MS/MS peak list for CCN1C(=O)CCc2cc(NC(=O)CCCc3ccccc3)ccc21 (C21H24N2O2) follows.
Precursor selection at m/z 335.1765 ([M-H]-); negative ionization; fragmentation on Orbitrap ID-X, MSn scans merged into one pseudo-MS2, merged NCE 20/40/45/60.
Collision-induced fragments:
• 41.9984 (4)
• 159.0563 (6)
• 160.0640 (100)
• 187.0509 (12)
• 189.1032 (54)
• 248.1079 (4)
• 335.1757 (57)
